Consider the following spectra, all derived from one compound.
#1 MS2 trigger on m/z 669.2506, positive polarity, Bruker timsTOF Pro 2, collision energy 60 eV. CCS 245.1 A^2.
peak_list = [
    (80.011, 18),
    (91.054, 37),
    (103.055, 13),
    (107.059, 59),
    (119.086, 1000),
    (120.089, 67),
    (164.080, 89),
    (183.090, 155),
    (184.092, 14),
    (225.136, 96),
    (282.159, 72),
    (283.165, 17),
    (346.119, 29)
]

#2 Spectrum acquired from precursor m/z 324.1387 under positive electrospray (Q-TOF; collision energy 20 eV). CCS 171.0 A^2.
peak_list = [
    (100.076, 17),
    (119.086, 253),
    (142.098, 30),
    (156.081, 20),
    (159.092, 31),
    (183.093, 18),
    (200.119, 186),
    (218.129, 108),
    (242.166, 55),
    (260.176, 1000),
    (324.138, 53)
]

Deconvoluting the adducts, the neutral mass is 323.1307 from 669.2506 as [2M+Na]+; 323.1314 from 324.1387 as [M+H]+.
Determine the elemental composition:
C15H21N3O3S
Interpreted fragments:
from the [2M+Na]+ precursor, 164.080 C6H11N3NaO+, 119.086 C9H11+, 91.054 C7H7+
Molecular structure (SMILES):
O=S(=O)(Cc1c(C)cccc1C)c1nnc(CO)n1CCC
